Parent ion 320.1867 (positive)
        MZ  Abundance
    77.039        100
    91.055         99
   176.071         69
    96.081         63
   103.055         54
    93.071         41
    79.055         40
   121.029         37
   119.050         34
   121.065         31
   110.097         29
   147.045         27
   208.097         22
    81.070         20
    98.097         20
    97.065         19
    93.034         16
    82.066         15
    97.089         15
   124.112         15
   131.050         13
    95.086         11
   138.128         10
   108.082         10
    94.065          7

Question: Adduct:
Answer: [M+H]+
Question: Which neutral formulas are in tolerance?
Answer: C18H25NO4 (+3.3 ppm), C13H25F4NO3 (+7.4 ppm), C19H26FNS (+7.6 ppm); 20 CHNOPSFCl formulas within 10 ppm
Question: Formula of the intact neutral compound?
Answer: C18H25NO4
Question: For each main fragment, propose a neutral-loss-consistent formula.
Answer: 176.071 C10H10NO2+; 103.055 C8H7+; 96.081 C6H10N+; 91.055 C7H7+; 77.039 C6H5+
Question: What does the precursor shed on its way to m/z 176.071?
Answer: C8H16O2
Question: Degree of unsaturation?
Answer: 7
Question: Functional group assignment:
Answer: carboxylic acid, tertiary amine, benzene ring, pyrrolidine
Question: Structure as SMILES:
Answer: O=C(O)c1cccc(OCCN2CCCC2C2CCCOC2)c1
Question: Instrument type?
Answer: Bruker timsTOF Pro 2
Question: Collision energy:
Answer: 60 eV
